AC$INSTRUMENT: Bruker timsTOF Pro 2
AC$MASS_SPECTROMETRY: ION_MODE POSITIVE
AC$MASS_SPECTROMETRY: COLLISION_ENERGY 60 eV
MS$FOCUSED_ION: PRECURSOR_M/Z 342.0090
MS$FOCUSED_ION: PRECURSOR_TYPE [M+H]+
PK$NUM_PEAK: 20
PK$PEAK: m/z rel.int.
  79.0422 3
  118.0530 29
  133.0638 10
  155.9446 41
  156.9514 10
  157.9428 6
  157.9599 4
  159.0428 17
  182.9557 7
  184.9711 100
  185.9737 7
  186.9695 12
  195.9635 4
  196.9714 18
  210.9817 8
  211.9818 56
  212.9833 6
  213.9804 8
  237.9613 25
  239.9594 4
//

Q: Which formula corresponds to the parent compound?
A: C12H12BrN3O4
Q: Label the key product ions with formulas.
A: 237.9613 C8H5BrN3O+; 211.9818 C7H7BrN3+; 118.0530 C7H6N2+
Q: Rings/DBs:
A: 8
Q: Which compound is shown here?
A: 2-({7-bromoimidazo[1,2-a]pyridin-3-yl}carbamoyl)-2-methoxy-2-methylacetic acid
Q: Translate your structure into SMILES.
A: c1nc2cc(Br)ccn2c1NC(=O)C(C)(OC)C(=O)O
